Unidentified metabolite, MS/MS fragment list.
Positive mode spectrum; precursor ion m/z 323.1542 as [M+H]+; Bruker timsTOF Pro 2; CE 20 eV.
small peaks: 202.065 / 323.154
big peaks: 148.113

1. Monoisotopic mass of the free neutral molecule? 322.1463
2. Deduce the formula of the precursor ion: C15H23N4O2S+
3. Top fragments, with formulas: 148.113 C10H14N+
4. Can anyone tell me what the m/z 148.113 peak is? C10H14N+
5. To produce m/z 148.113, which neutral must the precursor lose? C5H9N3O2S
6. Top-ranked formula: C15H22N4O2S
7. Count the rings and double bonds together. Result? 7
8. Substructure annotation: aniline nitrogen; sulfonamide; benzene ring; imidazole
9. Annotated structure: Cc1nc(S(=O)(=O)NC(C)c2ccccc2N(C)C)cn1C
